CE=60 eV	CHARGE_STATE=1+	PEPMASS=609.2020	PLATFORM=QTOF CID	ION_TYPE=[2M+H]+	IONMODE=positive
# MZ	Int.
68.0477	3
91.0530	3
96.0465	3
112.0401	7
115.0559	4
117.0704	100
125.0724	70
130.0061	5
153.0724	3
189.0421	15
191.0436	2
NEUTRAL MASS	304.0979
FORMULA	C16H17ClN2O2
FRAGMENTS	130.0061 C5H5ClNO+; 125.0724 C6H9N2O+; 117.0704 C9H9+; 115.0559 C9H7+; 96.0465 C5H6NO+
SMILES	Cc1noc(Cl)c1CC(=O)N(C)C1CCc2ccccc21
NAME	2-(5-chloro-3-methyl-1,2-oxazol-4-yl)-N-(2,3-dihydro-1H-inden-1-yl)-N-methylacetamide
